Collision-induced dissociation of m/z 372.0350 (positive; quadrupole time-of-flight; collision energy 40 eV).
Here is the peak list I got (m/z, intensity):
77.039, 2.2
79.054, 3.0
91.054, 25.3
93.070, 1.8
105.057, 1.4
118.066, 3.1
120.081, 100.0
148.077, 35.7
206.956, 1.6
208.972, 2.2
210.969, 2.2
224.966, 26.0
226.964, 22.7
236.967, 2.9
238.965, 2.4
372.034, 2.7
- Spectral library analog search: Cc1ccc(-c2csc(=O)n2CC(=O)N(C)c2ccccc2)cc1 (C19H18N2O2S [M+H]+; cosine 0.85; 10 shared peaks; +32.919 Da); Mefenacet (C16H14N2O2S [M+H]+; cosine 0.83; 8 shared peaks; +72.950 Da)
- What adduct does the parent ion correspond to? [M+H]+
- Give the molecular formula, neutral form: C17H14BrN3O2
- Give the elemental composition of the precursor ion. C17H15BrN3O2+
- Structurally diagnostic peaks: 77.039 = phenyl
- Best-matching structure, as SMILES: CN(C(=O)Cn1cnc2ccc(Br)cc2c1=O)c1ccccc1
